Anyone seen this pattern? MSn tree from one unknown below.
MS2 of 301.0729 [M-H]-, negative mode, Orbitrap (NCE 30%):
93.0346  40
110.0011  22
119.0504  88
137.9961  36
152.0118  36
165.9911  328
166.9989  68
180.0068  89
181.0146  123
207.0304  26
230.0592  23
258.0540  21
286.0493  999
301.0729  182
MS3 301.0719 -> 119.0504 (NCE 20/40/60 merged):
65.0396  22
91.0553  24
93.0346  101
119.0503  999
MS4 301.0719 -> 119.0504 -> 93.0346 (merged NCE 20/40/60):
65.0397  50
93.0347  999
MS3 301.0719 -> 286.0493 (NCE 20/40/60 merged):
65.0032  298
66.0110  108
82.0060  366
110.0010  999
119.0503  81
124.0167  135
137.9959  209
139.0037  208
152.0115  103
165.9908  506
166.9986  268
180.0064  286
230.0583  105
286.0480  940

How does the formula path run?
C16H13O6- -(C8H6O5)-> C8H7O- -(C2H2)-> C6H5O-
C16H13O6- -(CH3)-> C15H10O6-
What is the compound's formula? C16H14O6
To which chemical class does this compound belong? Phenylpropanoids and polyketides / Flavonoids
Natural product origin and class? Shikimates and Phenylpropanoids > Flavonoids
What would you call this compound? 6-Methoxynaringenin
What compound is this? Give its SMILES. COc1c(O)cc2c(c1O)C(=O)CC(c1ccc(O)cc1)O2
